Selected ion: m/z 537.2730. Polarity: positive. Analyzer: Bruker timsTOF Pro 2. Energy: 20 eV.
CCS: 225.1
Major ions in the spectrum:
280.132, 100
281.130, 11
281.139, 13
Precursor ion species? [2M+Na]+. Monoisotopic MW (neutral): 257.1416. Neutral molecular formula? C16H19NO2.
